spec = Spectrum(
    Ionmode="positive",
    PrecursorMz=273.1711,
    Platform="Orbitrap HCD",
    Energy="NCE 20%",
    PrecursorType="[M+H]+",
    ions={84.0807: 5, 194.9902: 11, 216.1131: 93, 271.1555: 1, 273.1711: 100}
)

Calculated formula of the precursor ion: C15H21N4O+. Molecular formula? C15H20N4O. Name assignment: 6-methoxy-3-methyl-2-(4-methylpiperazin-1-yl)quinoxaline. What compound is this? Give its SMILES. COc1ccc2nc(N3CCN(C)CC3)c(C)nc2c1.
